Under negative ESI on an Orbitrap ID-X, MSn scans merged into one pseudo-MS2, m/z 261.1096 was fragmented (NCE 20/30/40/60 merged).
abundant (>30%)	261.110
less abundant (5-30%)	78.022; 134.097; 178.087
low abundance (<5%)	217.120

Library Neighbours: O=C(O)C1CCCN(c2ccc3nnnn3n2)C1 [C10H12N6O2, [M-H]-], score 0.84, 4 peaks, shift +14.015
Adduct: [M-H]-
Candidate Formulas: C6H14F4N6O (+1.4 ppm), C11H22N2OS2 (-1.8 ppm), C11H14N6O2 (-3.6 ppm), C13H23ClOS (+4.1 ppm), C12H23O2PS (+4.7 ppm); 11 CHNOPSFCl formulas within 5 ppm
Formula: C11H14N6O2
Fragments: 217.120 C10H13N6-
Neutral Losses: CO2 (carbon dioxide) to 217.120
Smiles: C1(CC(=O)O)CCCN(c2ccc3nnnn3n2)C1
